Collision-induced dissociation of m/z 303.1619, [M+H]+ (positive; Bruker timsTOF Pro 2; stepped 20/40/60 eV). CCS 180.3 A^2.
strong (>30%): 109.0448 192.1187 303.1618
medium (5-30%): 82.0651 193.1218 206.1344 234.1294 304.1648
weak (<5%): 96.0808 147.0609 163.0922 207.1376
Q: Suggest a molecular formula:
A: C16H19FN4O
Q: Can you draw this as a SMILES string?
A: O=C(Cn1cncn1)N1CCC(Cc2ccc(F)cc2)CC1
